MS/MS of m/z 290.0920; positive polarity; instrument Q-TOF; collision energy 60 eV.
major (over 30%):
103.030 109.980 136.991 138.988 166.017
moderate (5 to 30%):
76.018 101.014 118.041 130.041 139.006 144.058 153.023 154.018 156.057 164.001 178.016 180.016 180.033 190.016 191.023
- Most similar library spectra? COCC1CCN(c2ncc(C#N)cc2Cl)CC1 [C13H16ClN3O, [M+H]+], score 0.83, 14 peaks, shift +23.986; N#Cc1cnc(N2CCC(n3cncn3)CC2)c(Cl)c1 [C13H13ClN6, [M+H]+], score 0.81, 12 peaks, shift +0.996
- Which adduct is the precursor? [M+H]+
- So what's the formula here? C12H12ClN7
- Give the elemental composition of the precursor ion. C12H13ClN7+
- Fragment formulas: 166.017 C7H5ClN3+, 136.991 C6H2ClN2+, 109.980 C5HClN+
- Propose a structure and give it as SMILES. N#Cc1cnc(N2CCCC(c3nnn[nH]3)C2)c(Cl)c1
